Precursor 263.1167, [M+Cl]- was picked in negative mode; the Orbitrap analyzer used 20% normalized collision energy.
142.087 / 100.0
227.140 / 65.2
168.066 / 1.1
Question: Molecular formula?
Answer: C11H20N2O3
Question: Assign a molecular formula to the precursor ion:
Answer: C11H20ClN2O3-
Question: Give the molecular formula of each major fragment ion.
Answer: 227.140 C11H19N2O3-, 142.087 C7H12NO2-
Question: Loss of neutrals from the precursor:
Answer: ClH (hydrogen chloride) to 227.140
Question: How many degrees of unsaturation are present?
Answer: 3
Question: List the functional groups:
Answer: carboxylic acid, urea
Question: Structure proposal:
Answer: CC(C)NC(=O)NC1(C(=O)O)CCCCC1
